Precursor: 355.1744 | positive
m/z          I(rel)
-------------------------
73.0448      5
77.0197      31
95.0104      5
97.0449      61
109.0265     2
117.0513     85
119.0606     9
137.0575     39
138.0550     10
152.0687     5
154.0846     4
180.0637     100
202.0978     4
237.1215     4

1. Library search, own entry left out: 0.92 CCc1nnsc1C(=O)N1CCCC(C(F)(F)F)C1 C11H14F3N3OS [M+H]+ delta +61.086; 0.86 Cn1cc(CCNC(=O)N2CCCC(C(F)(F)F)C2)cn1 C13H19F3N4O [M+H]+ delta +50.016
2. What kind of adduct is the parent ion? [M+H]+
3. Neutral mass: 354.1667
4. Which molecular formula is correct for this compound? C17H21F3N4O
5. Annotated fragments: 180.0637 C7H9F3NO+; 137.0575 C6H8F3+; 117.0513 C6H7F2+; 97.0449 C6H6F+; 77.0197 C3H3F2+
6. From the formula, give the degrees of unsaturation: 8
7. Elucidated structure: O=C(NCCCn1cnc2ccccc21)N1CCCC(C(F)(F)F)C1
8. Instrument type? Bruker timsTOF Pro 2
9. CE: 60 eV
10. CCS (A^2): 181.2
